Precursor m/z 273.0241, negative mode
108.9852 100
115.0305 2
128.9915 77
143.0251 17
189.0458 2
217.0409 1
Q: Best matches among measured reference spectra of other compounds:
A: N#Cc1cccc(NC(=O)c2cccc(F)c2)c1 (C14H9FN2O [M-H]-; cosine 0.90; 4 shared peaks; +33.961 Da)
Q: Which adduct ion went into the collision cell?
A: [M-H]-
Q: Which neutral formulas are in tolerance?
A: C14H8ClFN2O (+1.7 ppm), C7H10N6O2S2 (+2.6 ppm), C12H13ClFO2P (-4.4 ppm), C11H8F2O6 (+9.1 ppm); 46 CHNOPSFCl formulas within 10 ppm
Q: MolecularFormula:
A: C14H8ClFN2O
Q: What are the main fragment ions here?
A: 143.0251 C8H3N2O-, 128.9915 C6H3ClF-, 108.9852 C6H2Cl-
Q: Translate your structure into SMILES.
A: N#Cc1cccc(NC(=O)c2ccc(Cl)cc2F)c1
Q: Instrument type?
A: Bruker timsTOF Pro 2
Q: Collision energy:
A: 40 eV
Q: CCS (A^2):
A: 158.3
